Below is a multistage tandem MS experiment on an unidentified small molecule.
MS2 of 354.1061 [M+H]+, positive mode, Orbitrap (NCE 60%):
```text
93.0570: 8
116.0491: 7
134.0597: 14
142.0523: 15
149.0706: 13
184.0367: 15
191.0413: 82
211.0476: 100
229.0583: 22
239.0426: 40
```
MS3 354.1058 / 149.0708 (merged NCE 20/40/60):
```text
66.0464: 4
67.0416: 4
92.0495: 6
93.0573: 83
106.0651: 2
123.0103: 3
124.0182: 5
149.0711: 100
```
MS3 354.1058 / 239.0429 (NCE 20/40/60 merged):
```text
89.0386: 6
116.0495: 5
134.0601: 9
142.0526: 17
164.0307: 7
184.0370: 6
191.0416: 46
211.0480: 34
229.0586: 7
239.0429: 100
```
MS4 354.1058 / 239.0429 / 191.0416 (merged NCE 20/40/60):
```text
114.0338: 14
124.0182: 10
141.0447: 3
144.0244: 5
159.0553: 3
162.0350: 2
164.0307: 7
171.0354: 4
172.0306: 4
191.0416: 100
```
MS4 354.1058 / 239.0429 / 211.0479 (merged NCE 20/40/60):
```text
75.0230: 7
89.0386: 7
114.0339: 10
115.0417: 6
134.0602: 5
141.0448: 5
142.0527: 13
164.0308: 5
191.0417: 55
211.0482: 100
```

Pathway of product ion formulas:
C16H15F3N3O3+, minus C5H9NO2 gives C11H6F3N2O+, minus CHFO gives C10H5F2N2+
C16H15F3N3O3+, minus C5H9NO2 gives C11H6F3N2O+, minus CO gives C10H6F3N2+
Formula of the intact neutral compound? C16H14F3N3O3. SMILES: O=C(O)C1CCN(C(=O)c2cccc(-n3ccc(C(F)(F)F)n3)c2)C1.
